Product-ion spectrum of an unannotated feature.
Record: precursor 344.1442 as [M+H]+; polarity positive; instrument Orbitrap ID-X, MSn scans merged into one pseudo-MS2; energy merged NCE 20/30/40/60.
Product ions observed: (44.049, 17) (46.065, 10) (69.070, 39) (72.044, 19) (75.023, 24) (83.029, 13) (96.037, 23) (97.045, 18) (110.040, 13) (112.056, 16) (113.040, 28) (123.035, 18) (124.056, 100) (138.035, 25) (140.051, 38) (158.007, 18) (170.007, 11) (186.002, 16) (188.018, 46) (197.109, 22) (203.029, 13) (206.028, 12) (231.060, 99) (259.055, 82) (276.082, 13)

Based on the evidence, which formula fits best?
C15H22FN3O3S
SMILES:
CC1CC(NS(=O)(=O)c2cc(F)ccc2NCC(=O)N(C)C)C1
